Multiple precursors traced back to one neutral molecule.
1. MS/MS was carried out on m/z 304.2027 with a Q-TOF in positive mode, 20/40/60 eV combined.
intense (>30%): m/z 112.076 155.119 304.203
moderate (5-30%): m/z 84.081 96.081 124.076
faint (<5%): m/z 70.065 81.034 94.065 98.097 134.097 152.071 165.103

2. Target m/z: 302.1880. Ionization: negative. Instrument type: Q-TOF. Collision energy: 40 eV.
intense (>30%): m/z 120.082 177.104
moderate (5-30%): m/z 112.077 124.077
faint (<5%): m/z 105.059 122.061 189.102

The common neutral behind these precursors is 303.1954 from 304.2027 as [M+H]+, 303.1953 from 302.1880 as [M-H]-.
formula	C17H25N3O2
fragments	from the [M+H]+ precursor, 155.119 C8H15N2O+, 124.076 C7H10NO+, 112.076 C6H10NO+, 96.081 C6H10N+, 84.081 C5H10N+
smiles	CCc1cccc(NC(=O)CN2CCCC(C(=O)NC)C2)c1
